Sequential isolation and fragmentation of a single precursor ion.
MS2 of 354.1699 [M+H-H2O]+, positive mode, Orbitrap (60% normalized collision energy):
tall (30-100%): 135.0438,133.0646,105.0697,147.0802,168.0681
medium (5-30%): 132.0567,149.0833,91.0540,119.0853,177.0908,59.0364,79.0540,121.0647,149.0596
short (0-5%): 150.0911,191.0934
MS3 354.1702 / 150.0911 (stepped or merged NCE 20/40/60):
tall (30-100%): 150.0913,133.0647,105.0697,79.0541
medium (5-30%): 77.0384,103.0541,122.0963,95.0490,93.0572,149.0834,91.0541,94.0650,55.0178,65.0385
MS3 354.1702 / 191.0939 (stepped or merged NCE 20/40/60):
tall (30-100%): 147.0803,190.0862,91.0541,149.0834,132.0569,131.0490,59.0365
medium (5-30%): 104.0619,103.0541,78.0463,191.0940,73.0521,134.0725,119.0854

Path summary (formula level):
C21H24NO4+, minus C12H12O3 gives C9H12NO+
C21H24NO4+, minus C10H11O2 gives C11H13NO2+
1. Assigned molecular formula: C21H25NO5
2. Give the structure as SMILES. CC1(C)Cc2cccc(OCC(=O)NCC3(O)CCCc4occc43)c2O1
